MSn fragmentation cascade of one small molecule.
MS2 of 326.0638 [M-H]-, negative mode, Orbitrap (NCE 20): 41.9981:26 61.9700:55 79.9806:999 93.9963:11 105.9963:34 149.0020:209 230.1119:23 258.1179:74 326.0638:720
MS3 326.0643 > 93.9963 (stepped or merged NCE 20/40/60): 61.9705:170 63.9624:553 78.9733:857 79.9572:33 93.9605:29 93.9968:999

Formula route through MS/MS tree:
C13H16N3O3S2- -(C12H12N2OS)-> CH4NO2S-
FORMULA: C13H17N3O3S2
SMILES: Cc1ccc(C)n1-c1sccc1C(=O)NCCS(N)(=O)=O
